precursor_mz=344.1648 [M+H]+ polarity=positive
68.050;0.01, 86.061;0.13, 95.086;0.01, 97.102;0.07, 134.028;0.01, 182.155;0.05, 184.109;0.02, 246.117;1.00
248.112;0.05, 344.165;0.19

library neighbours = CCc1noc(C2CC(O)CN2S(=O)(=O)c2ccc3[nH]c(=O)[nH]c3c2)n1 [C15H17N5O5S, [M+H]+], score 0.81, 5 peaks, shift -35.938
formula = C15H25N3O4S
smiles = CCc1noc(C2CC(O)CN2S(=O)(=O)CC2CCCCC2)n1
name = (3S,5R)-1-cyclohexylmethanesulfonyl-5-(3-ethyl-1,2,4-oxadiazol-5-yl)pyrrolidin-3-ol
instrument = Bruker timsTOF Pro 2
collision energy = 20 eV
ccs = 183.1
